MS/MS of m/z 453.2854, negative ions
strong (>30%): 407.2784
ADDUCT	[M+HCOO]-
NEUTRAL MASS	408.2876
FORMULA	C24H40O5
FRAGMENTS	407.2784 C24H39O5-
RDBE	5
SMILES	C(=O)(O)CCC(C)C1CCC2C3C(O)CC4CC(O)CCC4(C)C3CC(O)C12C
INSTRUMENT	Orbitrap ID-X
COLLISION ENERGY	20% (normalized)
